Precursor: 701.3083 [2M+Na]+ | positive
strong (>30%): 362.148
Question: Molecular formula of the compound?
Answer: C19H21N3O3
Question: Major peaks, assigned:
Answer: 362.148 C19H21N3NaO3+
Question: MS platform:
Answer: Bruker timsTOF Pro 2
Question: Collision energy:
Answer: 20 eV
Question: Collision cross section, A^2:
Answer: 255.8
